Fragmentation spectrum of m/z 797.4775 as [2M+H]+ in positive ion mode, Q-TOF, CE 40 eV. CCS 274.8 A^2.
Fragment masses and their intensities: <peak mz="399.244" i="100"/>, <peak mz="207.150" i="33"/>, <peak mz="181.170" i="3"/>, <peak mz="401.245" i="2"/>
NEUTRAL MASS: 398.2352
PRECURSOR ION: C38H69N8O6S2+
FRAGMENTS: 207.150 C12H19N2O+
FORMULA: C19H34N4O3S
RDBE: 5
GROUPS: amide; sulfonamide; piperidine; pyrazole
NAME: N-[(1-methanesulfonylpiperidin-4-yl)methyl]-1-(3-methylbutyl)-5-(propan-2-yl)-1H-pyrazole-4-carboxamide
SMILES: CC(C)CCn1ncc(C(=O)NCC2CCN(S(C)(=O)=O)CC2)c1C(C)C
